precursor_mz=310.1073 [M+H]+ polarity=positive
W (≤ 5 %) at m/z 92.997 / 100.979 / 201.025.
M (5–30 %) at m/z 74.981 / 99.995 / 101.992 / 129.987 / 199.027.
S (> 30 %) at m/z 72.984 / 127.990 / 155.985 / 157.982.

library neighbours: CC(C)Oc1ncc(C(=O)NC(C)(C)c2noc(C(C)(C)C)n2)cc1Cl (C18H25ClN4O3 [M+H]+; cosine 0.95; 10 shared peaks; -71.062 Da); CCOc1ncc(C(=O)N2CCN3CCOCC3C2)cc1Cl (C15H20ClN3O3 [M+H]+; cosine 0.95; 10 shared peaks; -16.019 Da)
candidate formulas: C9H17FN5O4P (-0.6 ppm), C13H16ClN5O2 (+2.5 ppm), C10H19F4NO3S (-7.0 ppm), C11H20NO7P (+7.4 ppm); 47 CHNOPSFCl formulas within 10 ppm
formula: C13H16ClN5O2
precursor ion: C13H17ClN5O2+
fragments: 199.027 C8H8ClN2O2+, 155.985 C6H3ClNO2+, 127.990 C5H3ClNO+, 99.995 C4H3ClN+
smiles: CCOc1ncc(C(=O)NCCn2cnnc2C)cc1Cl
instrument: Bruker timsTOF Pro 2
collision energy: 60 eV
ccs: 176.8
